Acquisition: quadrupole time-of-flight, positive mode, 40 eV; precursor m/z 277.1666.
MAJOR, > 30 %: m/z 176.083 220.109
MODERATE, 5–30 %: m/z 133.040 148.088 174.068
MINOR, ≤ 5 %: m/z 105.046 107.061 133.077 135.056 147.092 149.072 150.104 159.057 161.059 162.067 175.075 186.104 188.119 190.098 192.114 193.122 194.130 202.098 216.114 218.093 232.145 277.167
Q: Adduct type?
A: [M+H]+
Q: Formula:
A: C14H20N4O2
Q: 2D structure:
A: Cc1nc(N2CCOCC2)ccc1NC(=O)C1(N)CC1
Q: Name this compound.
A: 1-amino-N-[2-methyl-6-(morpholin-4-yl)pyridin-3-yl]cyclopropane-1-carboxamide
